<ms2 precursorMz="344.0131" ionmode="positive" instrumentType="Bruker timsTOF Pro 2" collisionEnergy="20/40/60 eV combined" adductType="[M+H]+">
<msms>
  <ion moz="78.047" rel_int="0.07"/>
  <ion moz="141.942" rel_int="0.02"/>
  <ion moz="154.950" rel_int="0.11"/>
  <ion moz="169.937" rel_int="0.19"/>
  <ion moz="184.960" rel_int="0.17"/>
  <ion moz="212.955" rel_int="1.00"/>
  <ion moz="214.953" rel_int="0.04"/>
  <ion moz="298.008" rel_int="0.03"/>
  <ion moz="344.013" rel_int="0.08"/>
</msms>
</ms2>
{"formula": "C13H14BrNO5", "groups": "carboxylic acid, amide, methoxy, benzene ring, morpholine, aryl bromide", "smiles": "COc1ccc(Br)c(C(=O)N2CCOC(C(=O)O)C2)c1"}
